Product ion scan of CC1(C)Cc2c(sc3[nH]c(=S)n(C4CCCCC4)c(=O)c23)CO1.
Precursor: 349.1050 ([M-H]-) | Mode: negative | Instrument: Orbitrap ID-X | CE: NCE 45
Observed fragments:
ion 291.0611: 100
ion 208.9832: 54
ion 57.9750: 26
ion 231.0943: 5
ion 165.9776: 5
